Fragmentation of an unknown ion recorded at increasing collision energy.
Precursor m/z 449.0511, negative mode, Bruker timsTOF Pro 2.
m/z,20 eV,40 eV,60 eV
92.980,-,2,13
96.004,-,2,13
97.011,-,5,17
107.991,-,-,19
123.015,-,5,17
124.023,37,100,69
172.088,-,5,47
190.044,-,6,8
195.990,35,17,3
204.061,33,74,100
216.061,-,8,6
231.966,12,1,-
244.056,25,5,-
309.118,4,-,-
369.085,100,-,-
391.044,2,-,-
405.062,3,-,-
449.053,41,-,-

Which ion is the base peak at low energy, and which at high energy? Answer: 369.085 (C18H17N4OS2-) and 204.061 (C10H10N3S-), respectively.
1. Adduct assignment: [M-H]-
2. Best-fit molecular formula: C19H19ClN4O3S2
3. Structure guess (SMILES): Clc1ccc(CN(C)C(=O)CSc2nnc(-c3ccc(C)cc3)n2CC(=O)O)s1
